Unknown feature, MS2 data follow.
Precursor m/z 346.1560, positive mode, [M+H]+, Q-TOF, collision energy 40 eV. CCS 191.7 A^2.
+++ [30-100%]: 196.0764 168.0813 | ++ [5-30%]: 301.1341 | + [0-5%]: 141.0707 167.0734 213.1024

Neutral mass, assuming [M+H]+: 346.1560 - 1.0073 = 345.1487 Da.
The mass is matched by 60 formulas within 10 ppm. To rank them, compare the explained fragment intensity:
C18H20FN3O3 -0.4 ppm, 100%
C21H19N3O2 +2.9 ppm, 100%
C11H17F2N9O2 +4.0 ppm, 100%
Parsimony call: C21H19N3O2 (+2.9 ppm, RDBE 14) beats C18H20FN3O3, which covers the fragments equally but needs more heteroatom kinds.
Fragment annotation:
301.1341 C20H17N2O+, loss of formamide (or NH3 + CO) (CH3NO)
196.0764 C13H10NO+, loss of C8H10N2O
168.0813 C12H10N+, loss of C9H10N2O2
Fragmentation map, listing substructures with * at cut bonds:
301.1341 *C(NC(=O)c1ccc(-c2ccccc2)nc1C)c1ccccc1
196.0764 *C(=O)c1ccc(-c2ccccc2)nc1C
168.0813 *c1ccc(-c2ccccc2)nc1C
Answer: C21H19N3O2, Cc1nc(-c2ccccc2)ccc1C(=O)NC(C(N)=O)c1ccccc1
